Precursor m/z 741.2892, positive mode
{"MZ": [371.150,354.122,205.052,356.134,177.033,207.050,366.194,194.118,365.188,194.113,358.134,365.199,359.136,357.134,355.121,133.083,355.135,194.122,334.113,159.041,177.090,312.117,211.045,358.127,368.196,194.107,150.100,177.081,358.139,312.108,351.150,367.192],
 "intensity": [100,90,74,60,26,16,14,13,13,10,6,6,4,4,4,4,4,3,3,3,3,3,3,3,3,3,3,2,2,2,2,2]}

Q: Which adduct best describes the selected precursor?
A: [2M+H]+
Q: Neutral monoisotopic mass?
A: 370.1417
Q: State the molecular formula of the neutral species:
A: C17H18F4N4O
Q: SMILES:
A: Cn1cc(C2NC(=O)CCC2NCc2ccc(F)c(C(F)(F)F)c2)cn1
Q: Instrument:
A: Bruker timsTOF Pro 2
Q: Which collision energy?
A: 20/40/60 eV combined
Q: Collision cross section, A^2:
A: 257.5
